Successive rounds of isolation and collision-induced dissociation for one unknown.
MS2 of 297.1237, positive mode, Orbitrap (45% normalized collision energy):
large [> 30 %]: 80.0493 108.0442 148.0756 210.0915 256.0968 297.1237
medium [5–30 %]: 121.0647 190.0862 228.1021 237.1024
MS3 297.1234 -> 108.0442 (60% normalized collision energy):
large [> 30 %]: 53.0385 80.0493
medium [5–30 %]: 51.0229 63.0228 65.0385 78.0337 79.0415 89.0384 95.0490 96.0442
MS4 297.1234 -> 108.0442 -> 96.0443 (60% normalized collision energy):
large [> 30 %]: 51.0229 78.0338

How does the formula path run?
C17H17N2O3+ -(C11H11NO2)-> C6H6NO+ -(C)-> C5H6NO+
ADDUCT: [M+H]+
FORMULA: C17H16N2O3
NAME: OXFBD04
SMILES: Cc1noc(C)c1-c1cc(O)cc(C(O)c2cccnc2)c1
